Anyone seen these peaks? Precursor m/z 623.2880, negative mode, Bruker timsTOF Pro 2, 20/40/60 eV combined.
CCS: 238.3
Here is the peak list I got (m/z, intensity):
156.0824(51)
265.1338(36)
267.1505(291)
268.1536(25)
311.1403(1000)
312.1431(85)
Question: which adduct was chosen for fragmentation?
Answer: [2M-H]-
Question: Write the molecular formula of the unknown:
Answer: C18H20N2O3
Question: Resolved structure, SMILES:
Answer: Cc1ccc2nc(C)c(C(=O)N3CCCCC3C(=O)O)cc2c1
